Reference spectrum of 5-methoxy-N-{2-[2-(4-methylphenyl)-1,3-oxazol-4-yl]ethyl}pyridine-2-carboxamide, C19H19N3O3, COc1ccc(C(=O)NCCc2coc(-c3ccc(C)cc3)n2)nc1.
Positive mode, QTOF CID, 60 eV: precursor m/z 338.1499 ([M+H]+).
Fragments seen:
69.0339,9 76.0181,2 78.0340,5 91.0544,22 93.0210,17 105.0703,3 108.0448,88 115.0539,3 116.0559,7 118.0656,100
119.0496,9 131.0860,3 136.0400,4 143.0732,3 158.0964,6
Collision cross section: 181.0
